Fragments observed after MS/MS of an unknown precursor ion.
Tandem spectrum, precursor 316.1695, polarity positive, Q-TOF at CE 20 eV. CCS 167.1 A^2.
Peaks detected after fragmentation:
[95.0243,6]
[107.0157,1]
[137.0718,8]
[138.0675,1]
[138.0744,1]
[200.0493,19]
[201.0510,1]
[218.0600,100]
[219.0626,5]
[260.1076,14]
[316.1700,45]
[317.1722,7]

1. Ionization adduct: [M+H]+
2. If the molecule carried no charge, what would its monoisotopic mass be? 315.1617
3. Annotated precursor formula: C14H26N3O3S+
4. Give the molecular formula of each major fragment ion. 260.1076 C10H18N3O3S+; 218.0600 C7H12N3O3S+; 200.0493 C7H10N3O2S+; 137.0718 C7H9N2O+; 95.0243 C4H3N2O+
5. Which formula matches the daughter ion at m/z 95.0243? C4H3N2O+
6. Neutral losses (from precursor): C4H8 (butene) to 260.1076
7. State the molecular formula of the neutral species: C14H25N3O3S
8. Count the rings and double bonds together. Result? 4
9. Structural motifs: amide, sulfone, pyrazole
10. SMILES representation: O=S(C)(=O)CCN(C(=O)c1ccnn1C(C)C)C(C)(C)C
